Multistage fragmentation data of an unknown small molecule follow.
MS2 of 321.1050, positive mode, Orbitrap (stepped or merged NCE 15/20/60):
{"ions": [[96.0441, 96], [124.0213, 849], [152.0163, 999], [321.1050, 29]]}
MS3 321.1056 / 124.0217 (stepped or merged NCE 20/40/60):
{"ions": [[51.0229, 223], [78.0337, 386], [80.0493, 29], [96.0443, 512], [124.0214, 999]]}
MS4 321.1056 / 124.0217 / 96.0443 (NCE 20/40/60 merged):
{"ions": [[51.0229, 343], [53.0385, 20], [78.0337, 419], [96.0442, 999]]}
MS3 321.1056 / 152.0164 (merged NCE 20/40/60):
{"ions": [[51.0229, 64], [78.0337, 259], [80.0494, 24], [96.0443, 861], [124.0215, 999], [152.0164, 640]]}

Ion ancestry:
C19H17N2OS+, minus C13H11NO gives C6H6NS+
C19H17N2OS+, minus C12H11N gives C7H6NOS+
{"adduct": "[M+H]+", "formula": "C19H16N2OS", "smiles": "O=C(CSc1ccccn1)N(c1ccccc1)c1ccccc1"}
